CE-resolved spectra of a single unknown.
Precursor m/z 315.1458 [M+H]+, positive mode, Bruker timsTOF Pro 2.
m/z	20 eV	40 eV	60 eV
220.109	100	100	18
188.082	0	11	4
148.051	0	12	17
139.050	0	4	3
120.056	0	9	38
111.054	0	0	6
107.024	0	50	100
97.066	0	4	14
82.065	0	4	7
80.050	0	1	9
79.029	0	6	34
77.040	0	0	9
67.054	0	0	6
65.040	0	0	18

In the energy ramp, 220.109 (C11H14N3O2+) starts as the base peak and 107.024 (C5H3N2O+) ends as it.
Q: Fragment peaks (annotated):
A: 220.109 C11H14N3O2+, 188.082 C10H10N3O+, 148.051 C7H6N3O+, 120.056 C6H6N3+, 107.024 C5H3N2O+, 97.066 C6H9O+, 79.029 C4H3N2+, 65.040 C5H5+
Q: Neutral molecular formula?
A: C16H18N4O3
Q: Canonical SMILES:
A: COC1CC(COc2cccnc2)N(C(=O)c2ccnnc2)C1
